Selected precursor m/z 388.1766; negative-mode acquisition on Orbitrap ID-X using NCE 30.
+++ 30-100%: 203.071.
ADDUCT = [M-H]-
FORMULA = C21H27NO6
CLASS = Organic acids and derivatives / Carboxylic acids and derivatives
GROUPS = carboxylic acid; amide; benzene ring
SMILES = CCCc1cc(=O)oc2cc(OC(C)C(=O)NC(CC(C)C)C(=O)O)ccc12
